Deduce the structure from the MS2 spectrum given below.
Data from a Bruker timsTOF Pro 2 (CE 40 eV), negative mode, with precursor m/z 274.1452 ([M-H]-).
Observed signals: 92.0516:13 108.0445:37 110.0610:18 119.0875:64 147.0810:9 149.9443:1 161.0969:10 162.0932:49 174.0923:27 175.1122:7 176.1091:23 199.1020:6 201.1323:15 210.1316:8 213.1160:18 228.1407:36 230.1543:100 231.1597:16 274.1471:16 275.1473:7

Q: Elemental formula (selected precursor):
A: C16H20NO3-
Q: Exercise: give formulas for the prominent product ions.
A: 230.1543 C15H20NO-, 228.1407 C15H18NO-, 162.0932 C10H12NO-, 119.0875 C9H11-, 108.0445 C6H6NO-
Q: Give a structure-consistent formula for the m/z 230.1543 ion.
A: C15H20NO-
Q: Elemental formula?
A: C16H21NO3
Q: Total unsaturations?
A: 7
Q: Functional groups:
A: carboxylic acid; amide; benzene ring; piperidine
Q: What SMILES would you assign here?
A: CC(C)c1cccc(C(=O)N2CCC(C(=O)O)CC2)c1
